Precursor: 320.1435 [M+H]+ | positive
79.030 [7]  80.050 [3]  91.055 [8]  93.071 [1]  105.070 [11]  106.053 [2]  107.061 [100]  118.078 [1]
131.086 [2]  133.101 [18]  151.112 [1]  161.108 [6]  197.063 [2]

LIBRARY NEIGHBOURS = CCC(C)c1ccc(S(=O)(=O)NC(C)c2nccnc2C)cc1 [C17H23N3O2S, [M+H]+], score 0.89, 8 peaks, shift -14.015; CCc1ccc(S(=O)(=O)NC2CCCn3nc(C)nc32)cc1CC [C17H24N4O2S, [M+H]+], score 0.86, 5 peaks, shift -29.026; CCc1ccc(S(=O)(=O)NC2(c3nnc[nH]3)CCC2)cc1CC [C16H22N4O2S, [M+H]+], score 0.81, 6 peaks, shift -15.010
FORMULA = C16H21N3O2S
GROUPS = sulfonamide; benzene ring
SMILES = c1(C(C)NS(=O)(=O)c2ccc(C(C)(C)C)cc2)cnccn1
INSTRUMENT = Bruker timsTOF Pro 2
COLLISION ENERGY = 40 eV
CCS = 180.6
